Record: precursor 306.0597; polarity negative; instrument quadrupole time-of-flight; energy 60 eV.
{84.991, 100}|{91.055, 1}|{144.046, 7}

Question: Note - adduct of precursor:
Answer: [M-H]-
Question: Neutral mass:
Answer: 307.0668
Question: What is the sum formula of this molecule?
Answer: C12H12F3NO5
Question: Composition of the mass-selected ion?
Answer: C12H11F3NO5-
Question: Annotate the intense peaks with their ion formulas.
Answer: 84.991 CF3O-
Question: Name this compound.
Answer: 2-hydroxy-2-methyl-3-{[3-(trifluoromethoxy)phenyl]formamido}propanoic acid
Question: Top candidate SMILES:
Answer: CC(O)(CNC(=O)c1cccc(OC(F)(F)F)c1)C(=O)O
